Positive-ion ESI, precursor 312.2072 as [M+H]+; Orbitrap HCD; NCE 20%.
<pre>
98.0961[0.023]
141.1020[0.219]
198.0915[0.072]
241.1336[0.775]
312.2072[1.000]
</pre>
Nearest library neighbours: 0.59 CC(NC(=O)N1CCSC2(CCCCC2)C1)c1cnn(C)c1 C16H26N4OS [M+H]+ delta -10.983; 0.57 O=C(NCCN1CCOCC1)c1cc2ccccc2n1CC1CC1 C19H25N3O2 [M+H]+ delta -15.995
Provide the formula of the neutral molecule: C19H25N3O
Fragment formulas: 241.1336 C15H17N2O+; 198.0915 C13H12NO+; 141.1020 C7H13N2O+
Neutral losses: C4H9N (pyrrolidine) to 241.1336
Groups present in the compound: amide; tertiary amine; benzene ring; pyrrolidine
Enter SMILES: CCn1cc(-c2ccccc2)cc1C(=O)NCCN1CCCC1
Name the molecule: 1-ETHYL-4-PHENYL-N-[2-(PYRROLIDIN-1-YL)ETHYL]-1H-PYRROLE-2-CARBOXAMIDE
